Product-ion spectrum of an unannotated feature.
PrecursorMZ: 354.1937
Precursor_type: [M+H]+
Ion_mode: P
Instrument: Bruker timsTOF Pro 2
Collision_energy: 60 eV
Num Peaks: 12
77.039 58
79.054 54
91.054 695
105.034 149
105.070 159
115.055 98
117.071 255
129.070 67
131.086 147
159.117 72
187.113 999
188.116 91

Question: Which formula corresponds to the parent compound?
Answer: C19H23N5O2
Question: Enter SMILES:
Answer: O=C(N)c1cn(C2CN(C(=O)c3ccc(C4CCCCC4)cc3)C2)nn1
Question: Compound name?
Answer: 1-[1-(4-cyclohexylbenzoyl)azetidin-3-yl]-1H-1,2,3-triazole-4-carboxamide
